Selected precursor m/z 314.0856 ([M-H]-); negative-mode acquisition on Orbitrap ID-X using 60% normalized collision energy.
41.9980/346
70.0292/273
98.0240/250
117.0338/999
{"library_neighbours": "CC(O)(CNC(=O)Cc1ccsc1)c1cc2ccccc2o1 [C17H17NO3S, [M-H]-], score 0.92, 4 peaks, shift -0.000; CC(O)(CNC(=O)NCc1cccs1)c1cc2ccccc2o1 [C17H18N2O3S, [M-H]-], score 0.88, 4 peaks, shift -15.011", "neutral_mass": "315.0929", "candidate_formulas": "C17H17NO3S (-0.1 ppm), C15H19F2NS2 (+0.6 ppm), C10H11F6N5 (+3.2 ppm); 25 CHNOPSFCl formulas within 5 ppm", "formula": "C17H17NO3S", "fragments": "70.0292 C3H4NO-, 41.9980 CNO-", "diagnostic_ions": "41.9980 = cyanate", "smiles": "CC(O)(CNC(=O)c1cc2ccccc2o1)Cc1ccsc1", "name": "N-[2-hydroxy-2-methyl-3-(thiophen-3-yl)propyl]-1-benzofuran-2-carboxamide"}
